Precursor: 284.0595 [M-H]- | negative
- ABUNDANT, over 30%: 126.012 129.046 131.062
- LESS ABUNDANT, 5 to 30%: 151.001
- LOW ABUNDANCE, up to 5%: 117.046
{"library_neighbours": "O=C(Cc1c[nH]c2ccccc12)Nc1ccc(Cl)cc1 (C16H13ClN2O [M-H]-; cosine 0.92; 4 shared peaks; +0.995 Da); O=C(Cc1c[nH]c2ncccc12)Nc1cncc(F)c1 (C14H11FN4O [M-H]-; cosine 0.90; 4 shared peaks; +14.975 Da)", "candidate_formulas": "C15H12ClN3O (-0.4 ppm), C12H12FNO6 (+6.7 ppm), C7H13ClFN5O4 (+9.7 ppm); 34 CHNOPSFCl formulas within 10 ppm", "formula": "C15H12ClN3O", "precursor_ion": "C15H11ClN3O-", "smiles": "O=C(Cc1c[nH]c2ncccc12)Nc1cccc(Cl)c1", "instrument": "Bruker timsTOF Pro 2", "collision_energy": "40 eV", "ccs": "167.4"}
